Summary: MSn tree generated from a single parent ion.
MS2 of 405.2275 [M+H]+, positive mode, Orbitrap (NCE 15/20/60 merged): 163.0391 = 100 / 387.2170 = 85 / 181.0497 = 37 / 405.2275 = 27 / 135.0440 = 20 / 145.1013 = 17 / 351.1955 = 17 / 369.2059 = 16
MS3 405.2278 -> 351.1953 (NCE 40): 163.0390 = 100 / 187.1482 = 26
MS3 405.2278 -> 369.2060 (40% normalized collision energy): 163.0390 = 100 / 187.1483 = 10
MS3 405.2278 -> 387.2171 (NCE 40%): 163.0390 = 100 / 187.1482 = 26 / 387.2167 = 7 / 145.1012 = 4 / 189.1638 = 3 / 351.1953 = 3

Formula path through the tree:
C23H33O6+ -(H6O3)-> C23H27O3+
C23H33O6+ -(H4O2)-> C23H29O4+
C23H33O6+ -(H2O)-> C23H31O5+
formula	C23H32O6
class	Organoheterocyclic compounds > Benzofurans
smiles	CC1CCC2C(C)(C)C(O)C(O)CC2(C)C12Cc1c(O)cc(CO)c(C=O)c1O2
name	Mer NF5003B
